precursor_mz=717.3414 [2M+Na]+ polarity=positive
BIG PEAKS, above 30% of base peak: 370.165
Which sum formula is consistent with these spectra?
C17H22FN5O2
MS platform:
Bruker timsTOF Pro 2
Energy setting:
20 eV
CCS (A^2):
273.5
